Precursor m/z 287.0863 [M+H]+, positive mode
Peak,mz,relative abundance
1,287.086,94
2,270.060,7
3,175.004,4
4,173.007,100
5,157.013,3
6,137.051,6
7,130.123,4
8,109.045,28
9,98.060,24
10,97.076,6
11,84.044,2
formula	C12H15FN2O3S
precursor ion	C12H16FN2O3S+
fragments	173.007 C7H6FO2S+, 109.045 C7H6F+, 98.060 C5H8NO+
smiles	Cc1cc(S(=O)(=O)NC2CCC(=O)NC2)ccc1F
instrument	Bruker timsTOF Pro 2
collision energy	20 eV
ccs	166.0
